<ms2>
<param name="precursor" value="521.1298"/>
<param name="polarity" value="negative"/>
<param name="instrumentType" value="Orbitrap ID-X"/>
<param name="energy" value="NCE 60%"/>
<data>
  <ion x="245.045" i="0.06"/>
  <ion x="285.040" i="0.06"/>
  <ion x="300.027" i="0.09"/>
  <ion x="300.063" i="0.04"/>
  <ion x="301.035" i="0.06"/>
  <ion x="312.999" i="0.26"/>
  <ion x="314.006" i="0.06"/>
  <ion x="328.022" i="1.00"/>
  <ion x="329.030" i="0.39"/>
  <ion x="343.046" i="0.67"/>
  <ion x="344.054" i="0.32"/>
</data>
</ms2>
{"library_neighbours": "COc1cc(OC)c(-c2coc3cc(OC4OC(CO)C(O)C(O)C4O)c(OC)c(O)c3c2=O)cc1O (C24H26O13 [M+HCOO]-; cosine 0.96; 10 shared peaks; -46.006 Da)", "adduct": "[M-H]-", "formula": "C24H26O13", "class": "Isoflavonoids", "np_class": "Shikimates and Phenylpropanoids > Isoflavonoids", "groups": "phenol; alcohol; methoxy; glycoside; benzene ring", "smiles": "O1C(CO)C(O)C(O)C(O)C1Oc1cc2occ(-c3cc(O)c(OC)c(OC)c3)c(=O)c2c(O)c1OC", "name": "Iridin", "main_genus": "Iris"}
